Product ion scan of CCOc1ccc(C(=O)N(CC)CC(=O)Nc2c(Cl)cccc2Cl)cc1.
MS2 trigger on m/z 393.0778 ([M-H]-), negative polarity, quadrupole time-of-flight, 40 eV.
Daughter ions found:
121.067	13	C8H9O-
146.024	8
148.043	7
159.971	34	C6H4Cl2N-
160.082	7
176.072	100	C10H10NO2-
177.081	6
Collision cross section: 193.5
